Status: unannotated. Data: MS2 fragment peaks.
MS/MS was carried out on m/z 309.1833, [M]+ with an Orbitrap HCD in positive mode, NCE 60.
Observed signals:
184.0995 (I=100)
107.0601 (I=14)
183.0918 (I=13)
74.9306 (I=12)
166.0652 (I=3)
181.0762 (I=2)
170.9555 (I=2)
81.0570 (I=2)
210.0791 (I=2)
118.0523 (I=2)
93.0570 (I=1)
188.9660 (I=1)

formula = C19H23N3O
groups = aniline nitrogen, urea, benzene ring
smiles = O=C(Nc1ccc(Nc2ccccc2)cc1)NC1CCCCC1
